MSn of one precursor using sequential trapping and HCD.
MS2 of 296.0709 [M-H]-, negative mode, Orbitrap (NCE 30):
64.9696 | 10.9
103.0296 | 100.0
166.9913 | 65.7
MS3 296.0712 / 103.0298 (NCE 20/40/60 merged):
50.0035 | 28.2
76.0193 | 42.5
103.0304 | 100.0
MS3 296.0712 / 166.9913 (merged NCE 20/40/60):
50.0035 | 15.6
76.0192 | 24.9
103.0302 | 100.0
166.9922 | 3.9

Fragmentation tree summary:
C12H14N3O4S-, minus C6H11NO4S gives C6H3N2-
C12H14N3O4S-, minus C6H11NO2 gives C6H3N2O2S-
FORMULA: C12H15N3O4S
SMILES: C(C(=O)O)N(CC(C)C)S(=O)(=O)c1cncc(C#N)c1
